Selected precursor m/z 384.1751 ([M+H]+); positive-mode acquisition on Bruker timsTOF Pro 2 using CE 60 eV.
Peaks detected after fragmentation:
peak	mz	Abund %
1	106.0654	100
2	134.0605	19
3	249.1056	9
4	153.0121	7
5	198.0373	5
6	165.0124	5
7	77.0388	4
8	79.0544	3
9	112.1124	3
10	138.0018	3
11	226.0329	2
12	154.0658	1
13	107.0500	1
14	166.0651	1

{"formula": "C21H25N3O2S", "groups": "amide, thioether, benzene ring, pyridine, long alkyl chain", "smiles": "NC(=O)c1ccc(CSc2ncccc2C(=O)N2CCCCCCC2)cc1", "name": "4-({[3-(azocane-1-carbonyl)pyridin-2-yl]sulfanyl}methyl)benzamide"}
